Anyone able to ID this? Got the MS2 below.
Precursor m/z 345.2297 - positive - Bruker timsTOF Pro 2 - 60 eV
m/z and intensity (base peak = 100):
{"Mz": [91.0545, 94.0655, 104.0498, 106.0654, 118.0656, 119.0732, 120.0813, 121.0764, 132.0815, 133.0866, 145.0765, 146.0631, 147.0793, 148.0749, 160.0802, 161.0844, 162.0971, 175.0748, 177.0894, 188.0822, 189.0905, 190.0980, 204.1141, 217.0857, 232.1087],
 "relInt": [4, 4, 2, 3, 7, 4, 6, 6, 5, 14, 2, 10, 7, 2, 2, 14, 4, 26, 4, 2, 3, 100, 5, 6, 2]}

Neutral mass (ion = [M+H]+): 345.2297 - 1.0073 = 344.2224 Da.
There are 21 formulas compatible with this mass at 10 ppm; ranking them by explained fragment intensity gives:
C19H28N4O2 +3.5 ppm, 86%
C9H26F2N10O2 +4.6 ppm, 46%
C12H25FN10O +8.0 ppm, 38%
Top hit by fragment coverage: C19H28N4O2 [+3.5 ppm, RDBE 8]
Given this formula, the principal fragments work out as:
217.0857 C11H11N3O2+, loss of C8H18N
190.0980 C10H12N3O+, loss of C9H17NO
132.0815 C9H10N+, loss of C10H19N3O2
120.0813 C8H10N+, loss of C11H19N3O2
118.0656 C8H8N+, loss of C11H21N3O2
Product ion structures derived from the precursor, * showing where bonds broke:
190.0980 *Cc1c(C)nc2c(c1C)c(=O)[nH]n2C
Identified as 1,4,6-trimethyl-5-[3-(3-methylazepan-1-yl)-3-oxopropyl]-1H,2H,3H-pyrazolo[3,4-b]pyridin-3-one (C19H28N4O2); SMILES: Cc1nc2c(c(C)c1CCC(=O)N1CCCCC(C)C1)c(=O)[nH]n2C
